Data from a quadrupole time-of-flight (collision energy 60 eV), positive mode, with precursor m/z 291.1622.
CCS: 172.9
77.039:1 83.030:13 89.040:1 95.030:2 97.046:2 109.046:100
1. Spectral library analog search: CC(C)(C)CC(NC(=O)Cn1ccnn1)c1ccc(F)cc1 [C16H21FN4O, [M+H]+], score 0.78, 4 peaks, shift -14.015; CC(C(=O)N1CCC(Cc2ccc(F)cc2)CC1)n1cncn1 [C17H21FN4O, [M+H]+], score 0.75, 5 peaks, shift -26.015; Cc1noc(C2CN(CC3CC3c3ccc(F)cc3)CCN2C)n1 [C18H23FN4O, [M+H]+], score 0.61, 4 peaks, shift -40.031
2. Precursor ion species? [M+H]+
3. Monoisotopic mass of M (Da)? 290.1543
4. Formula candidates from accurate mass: C15H19FN4O (+2.2 ppm), C18H18N4 (+6.1 ppm), C8H16F2N10 (+7.5 ppm); 17 CHNOPSFCl formulas within 10 ppm
5. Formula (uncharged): C15H19FN4O
6. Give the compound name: N-tert-butyl-N-[(4-fluorophenyl)methyl]-2-(1H-1,2,3-triazol-1-yl)acetamide
7. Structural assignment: CC(C)(C)N(Cc1ccc(F)cc1)C(=O)Cn1ccnn1
